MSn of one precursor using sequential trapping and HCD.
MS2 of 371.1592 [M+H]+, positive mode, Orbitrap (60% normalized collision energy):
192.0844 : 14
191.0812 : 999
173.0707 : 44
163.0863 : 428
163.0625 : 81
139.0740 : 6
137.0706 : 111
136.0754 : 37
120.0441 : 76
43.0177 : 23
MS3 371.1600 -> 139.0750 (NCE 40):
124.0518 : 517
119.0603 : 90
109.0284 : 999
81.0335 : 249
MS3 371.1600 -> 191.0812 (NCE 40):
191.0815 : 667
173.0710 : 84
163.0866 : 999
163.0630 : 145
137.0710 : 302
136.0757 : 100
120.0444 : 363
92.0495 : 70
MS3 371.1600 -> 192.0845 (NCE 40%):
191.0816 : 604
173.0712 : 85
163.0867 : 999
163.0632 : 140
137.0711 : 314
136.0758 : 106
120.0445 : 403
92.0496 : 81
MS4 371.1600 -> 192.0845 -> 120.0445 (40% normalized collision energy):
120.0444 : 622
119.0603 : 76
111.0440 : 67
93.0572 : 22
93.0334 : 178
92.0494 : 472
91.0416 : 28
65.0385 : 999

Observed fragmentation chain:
C20H23N2O5+ -(C12H12N2O3)-> C8H11O2+
C20H23N2O5+ -(C10H12O3)-> C10H11N2O2+
formula: C20H22N2O5
smiles: O1c2cc(NCCC(=O)c3ccc(OC)c(OC)c3)ccc2NC(=O)C1C
